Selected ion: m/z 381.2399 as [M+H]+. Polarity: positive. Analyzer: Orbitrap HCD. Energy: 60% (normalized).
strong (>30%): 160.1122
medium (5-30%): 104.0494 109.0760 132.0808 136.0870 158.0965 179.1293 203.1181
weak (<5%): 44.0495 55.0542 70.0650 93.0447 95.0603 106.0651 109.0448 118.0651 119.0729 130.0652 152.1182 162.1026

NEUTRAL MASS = 380.2325
PRECURSOR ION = C21H29N6O+
FORMULA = C21H28N6O
GROUPS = aniline nitrogen; urea; benzene ring; piperidine; piperazine; pyrimidine
SMILES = Cc1nccc(N2CCN(C(=O)NC3CCCN(c4ccccc4)C3)CC2)n1
